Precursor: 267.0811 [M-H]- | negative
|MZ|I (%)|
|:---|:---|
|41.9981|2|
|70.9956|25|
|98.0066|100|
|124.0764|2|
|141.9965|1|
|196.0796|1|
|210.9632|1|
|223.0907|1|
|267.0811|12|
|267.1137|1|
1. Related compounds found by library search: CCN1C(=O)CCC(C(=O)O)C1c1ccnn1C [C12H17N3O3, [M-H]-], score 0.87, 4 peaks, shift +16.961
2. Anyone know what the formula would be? C12H16N2O3S
3. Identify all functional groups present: carboxylic acid, amide, piperidine, thiazole
4. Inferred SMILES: c1(C)ncsc1C(=O)N1CCC(CC(=O)O)CC1
5. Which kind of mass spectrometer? Orbitrap ID-X
6. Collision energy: NCE 30
